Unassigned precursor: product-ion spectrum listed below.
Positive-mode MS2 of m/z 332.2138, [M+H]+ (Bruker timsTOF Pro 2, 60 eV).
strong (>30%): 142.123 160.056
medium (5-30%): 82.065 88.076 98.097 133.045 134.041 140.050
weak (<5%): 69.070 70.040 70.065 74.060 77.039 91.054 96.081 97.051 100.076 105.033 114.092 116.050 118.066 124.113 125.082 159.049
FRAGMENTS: 160.056 C10H7FN+, 159.049 C10H6FN+, 142.123 C8H16NO+, 140.050 C10H6N+, 98.097 C6H12N+, 97.051 C5H7NO+, 88.076 C4H10NO+, 82.065 C5H8N+
FORMULA: C19H26FN3O
SMILES: CN(Cc1ccc(F)c2cccnc12)CC1CCN(CCO)CC1
